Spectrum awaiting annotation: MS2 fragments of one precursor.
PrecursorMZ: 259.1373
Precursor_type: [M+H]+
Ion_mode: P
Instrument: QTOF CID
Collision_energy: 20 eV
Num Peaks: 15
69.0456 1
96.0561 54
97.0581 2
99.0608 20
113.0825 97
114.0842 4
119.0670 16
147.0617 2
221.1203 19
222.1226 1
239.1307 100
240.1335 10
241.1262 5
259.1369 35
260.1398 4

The [M+H]+ assignment implies a neutral mass of 259.1373 - 1.0073 = 258.1300 Da.
Got 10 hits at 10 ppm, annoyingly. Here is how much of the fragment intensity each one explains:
C13H20ClFN2 +0.5 ppm, 37%
C11H16F2N4O +3.1 ppm, 89%
C11H19FN4S -5.5 ppm, 52%
C14H15FN4 +7.5 ppm, 58%
C14H15FN4 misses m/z 119.0670; C11H16F2N4O gets it as C6H9F2+.
Most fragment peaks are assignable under C11H16F2N4O, so it is kept (+3.1 ppm, RDBE 5).
Fragment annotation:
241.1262 C11H15F2N4+, loss of water (H2O)
239.1307 C11H16FN4O+, loss of hydrogen fluoride (FH)
221.1203 C11H14FN4+, loss of FH3O
119.0670 C6H9F2+, loss of C5H8N4O
113.0825 C4H9N4+, loss of C7H8F2O
99.0608 C6H8F+, loss of C5H9FN4O
96.0561 C4H6N3+, loss of C7H11F2NO
Assigned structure Cn1cnc(CNC(=O)C2CCC(F)(F)CC2)n1; molecular formula C11H16F2N4O.
